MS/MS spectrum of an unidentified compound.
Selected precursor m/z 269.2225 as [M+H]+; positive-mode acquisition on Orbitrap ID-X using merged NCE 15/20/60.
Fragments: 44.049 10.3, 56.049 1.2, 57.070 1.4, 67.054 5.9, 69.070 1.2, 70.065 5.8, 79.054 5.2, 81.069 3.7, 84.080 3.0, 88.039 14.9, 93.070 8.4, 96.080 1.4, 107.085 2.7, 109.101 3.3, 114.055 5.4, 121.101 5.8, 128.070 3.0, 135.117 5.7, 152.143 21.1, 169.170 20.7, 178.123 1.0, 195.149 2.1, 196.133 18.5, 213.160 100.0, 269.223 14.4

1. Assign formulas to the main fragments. 213.160 C11H21N2O2+, 196.133 C11H18NO2+, 169.170 C10H21N2+, 152.143 C10H18N+, 88.039 C3H6NO2+
2. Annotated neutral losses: C4H8 (butene) to 213.160; C5H8O2 (C5H8O2 (Boc group as isobutene + CO2)) to 169.170
3. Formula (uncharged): C15H28N2O2
4. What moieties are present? primary amine; carbamate; piperidine
5. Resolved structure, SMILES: CC(C)(C)OC(=O)N1CCCC2(CCCC(N)C2)C1
